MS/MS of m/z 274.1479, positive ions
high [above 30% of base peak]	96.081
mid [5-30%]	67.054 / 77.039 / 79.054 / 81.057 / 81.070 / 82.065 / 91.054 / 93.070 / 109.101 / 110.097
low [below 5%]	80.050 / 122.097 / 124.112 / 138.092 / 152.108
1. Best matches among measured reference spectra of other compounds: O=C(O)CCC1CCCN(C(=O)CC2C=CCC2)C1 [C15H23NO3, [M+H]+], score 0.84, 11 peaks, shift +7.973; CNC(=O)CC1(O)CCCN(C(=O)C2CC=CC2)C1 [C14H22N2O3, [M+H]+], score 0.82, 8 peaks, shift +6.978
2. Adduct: [M+H]+
3. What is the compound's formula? C13H23NO3S
4. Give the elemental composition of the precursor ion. C13H24NO3S+
5. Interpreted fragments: 110.097 C7H12N+, 96.081 C6H10N+, 82.065 C5H8N+, 79.054 C6H7+, 67.054 C5H7+
6. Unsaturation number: 3
7. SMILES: CC(C)S(=O)(=O)CC(=O)N1CCCC2CCCC21
8. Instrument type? Bruker timsTOF Pro 2
9. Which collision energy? 60 eV
10. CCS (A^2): 160.2
